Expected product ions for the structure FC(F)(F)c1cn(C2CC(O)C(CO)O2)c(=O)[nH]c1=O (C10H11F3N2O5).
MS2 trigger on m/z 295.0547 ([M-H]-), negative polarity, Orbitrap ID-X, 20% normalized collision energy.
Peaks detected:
Mid [5-30%]:
116.031; 158.979; 160.021; 162.016; 179.007 [C5H2F3N2O2-]; 180.027; 222.037 [C8H7F3NO3-]; 252.048 [C9H9F3NO4-]
High [>30%]:
41.998 [CNO-]; 295.054 [C10H10F3N2O5-]
